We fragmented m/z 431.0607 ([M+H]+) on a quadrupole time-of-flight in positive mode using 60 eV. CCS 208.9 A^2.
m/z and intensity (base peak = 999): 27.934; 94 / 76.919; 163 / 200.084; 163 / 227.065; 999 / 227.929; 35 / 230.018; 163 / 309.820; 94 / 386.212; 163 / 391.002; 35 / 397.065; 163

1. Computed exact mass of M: 430.0528
2. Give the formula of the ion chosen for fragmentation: C20H20BrN2O4+
3. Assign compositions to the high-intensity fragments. 200.084 C13H12O2+
4. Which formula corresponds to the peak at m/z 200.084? C13H12O2+
5. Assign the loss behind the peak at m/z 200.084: C7H8BrN2O2
6. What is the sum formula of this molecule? C20H19BrN2O4
7. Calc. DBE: 12
8. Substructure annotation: amide; lactam; phenol; benzene ring; aryl bromide
9. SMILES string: Oc1ccc2c(c1)OCCN(C(=O)C1CC(=O)N(c3ccccc3Br)C1)C2
10. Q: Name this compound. 1-(2-bromophenyl)-4-(8-hydroxy-2,3,4,5-tetrahydro-1,4-benzoxazepine-4-carbonyl)pyrrolidin-2-one
